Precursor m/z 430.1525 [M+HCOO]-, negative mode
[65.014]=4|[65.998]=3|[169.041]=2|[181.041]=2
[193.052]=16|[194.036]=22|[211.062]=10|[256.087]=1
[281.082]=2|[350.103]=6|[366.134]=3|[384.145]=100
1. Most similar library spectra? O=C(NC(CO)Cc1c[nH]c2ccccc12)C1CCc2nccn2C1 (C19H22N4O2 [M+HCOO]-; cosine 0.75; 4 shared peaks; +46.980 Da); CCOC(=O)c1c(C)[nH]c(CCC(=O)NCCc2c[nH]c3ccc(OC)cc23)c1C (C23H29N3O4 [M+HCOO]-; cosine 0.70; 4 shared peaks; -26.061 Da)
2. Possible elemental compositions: C22H19N5O2 (+1.1 ppm), C13H25ClF5N3O2 (-3.2 ppm), C14H23F4N5OS (-4.3 ppm), C13H24F5NO6 (+5.0 ppm); 44 CHNOPSFCl formulas within 5 ppm
3. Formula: C22H19N5O2
4. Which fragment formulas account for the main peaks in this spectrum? 384.145 C22H18N5O2-, 350.103 C21H12N5O-, 211.062 C11H7N4O-, 194.036 C11H4N3O-, 193.052 C11H5N4-
5. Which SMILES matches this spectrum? Cc1ccc(C(=O)NC2CC2)cc1-n1ncc(C(=O)c2cccc(C#N)c2)c1N
6. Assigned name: Acumapimod
7. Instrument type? Orbitrap ID-X
8. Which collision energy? merged NCE 15/20/60
